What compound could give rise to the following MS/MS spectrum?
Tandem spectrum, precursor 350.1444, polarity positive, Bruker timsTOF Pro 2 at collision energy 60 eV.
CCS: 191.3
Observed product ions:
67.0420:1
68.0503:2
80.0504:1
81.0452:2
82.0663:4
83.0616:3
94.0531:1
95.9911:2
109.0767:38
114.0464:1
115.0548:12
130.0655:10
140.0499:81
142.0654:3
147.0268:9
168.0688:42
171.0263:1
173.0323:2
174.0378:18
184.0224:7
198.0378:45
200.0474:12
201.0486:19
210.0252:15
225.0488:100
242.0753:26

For [M+H]+ the neutral molecule weighs 350.1444 - 1.0073 = 349.1371.
Searched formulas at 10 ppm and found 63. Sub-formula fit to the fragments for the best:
C16H20FN5OS -0.4 ppm, 95%
C13H18F3N5O3 +2.7 ppm, 80%
C19H19N5S +2.9 ppm, 95%
C18H21ClFN3O +4.0 ppm, 78%
C16H17F2N5O2 +6.0 ppm, 88%
Coverage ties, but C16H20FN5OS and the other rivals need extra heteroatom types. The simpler C19H19N5S is right (+2.9 ppm; RDBE 13).
Annotated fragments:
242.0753 C13H12N3S+, loss of C6H8N2
225.0488 C13H9N2S+, loss of C6H11N3
210.0252 C12H6N2S+, loss of C7H14N3
109.0767 C6H9N2+, loss of C13H11N3S
Proposed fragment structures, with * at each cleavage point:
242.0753 *Nc1nc(C)nc2sc(-c3ccccc3)cc12
225.0488 *c1nc(C)nc2sc(-c3ccccc3)cc12
210.0252 *c1nc(*)c2cc(-c3ccccc3)sc2n1
109.0767 *C(C)c1ccnn1C
Structure: Cc1nc(NC(C)c2ccnn2C)c2cc(-c3ccccc3)sc2n1 (C19H19N5S).
FYI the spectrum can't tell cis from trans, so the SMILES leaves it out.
